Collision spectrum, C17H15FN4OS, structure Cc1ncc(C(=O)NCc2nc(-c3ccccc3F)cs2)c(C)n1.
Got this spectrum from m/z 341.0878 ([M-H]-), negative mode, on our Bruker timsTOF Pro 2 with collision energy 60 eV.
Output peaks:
158.007/100% (C9H4NS-), 81.976/99% (C3NS-), 107.061/9% (C6H7N2-), 151.002/3%
Ion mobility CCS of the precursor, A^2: 185.8
